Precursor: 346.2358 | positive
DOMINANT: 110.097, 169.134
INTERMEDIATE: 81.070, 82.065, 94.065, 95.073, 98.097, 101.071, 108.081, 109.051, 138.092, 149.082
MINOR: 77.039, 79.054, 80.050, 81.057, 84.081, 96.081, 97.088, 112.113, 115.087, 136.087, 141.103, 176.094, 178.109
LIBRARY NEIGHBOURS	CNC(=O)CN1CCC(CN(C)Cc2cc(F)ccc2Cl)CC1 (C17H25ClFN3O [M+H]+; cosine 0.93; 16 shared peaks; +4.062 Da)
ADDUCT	[M+H]+
NEUTRAL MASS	345.2277
CANDIDATE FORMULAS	C14H28FN7O2 (-0.9 ppm), C16H31F4NO2 (-1.6 ppm), C17H27N7O (+2.4 ppm), C14H31N7OS (-7.4 ppm), C18H32FNO4 (-8.7 ppm); 16 CHNOPSFCl formulas within 10 ppm
FORMULA	C17H27N7O
GROUPS	amide; tertiary amine; piperidine; pyrimidine
SMILES	CNC(=O)CN1CCC(CN(C)c2c(C)c(C)nc3ncnn23)CC1
INSTRUMENT	Bruker timsTOF Pro 2
COLLISION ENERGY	60 eV
CCS	179.3
